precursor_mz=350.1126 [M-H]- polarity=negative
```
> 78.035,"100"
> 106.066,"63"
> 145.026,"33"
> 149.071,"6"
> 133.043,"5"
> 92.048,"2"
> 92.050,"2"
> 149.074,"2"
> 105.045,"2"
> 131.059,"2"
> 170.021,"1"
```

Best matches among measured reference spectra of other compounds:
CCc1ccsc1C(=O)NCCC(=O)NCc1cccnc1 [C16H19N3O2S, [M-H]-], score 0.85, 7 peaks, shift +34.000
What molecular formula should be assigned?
C17H16F3N3O2
Which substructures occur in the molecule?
amide; benzene ring; pyridine; trifluoromethyl
Propose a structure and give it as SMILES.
O=C(CCNC(=O)c1ccc(C(F)(F)F)cc1)NCc1cccnc1
Proposed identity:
N-[(pyridin-3-yl)methyl]-3-{[4-(trifluoromethyl)phenyl]formamido}propanamide
Instrument:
Bruker timsTOF Pro 2
Energy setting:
60 eV
CCS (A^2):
178.7
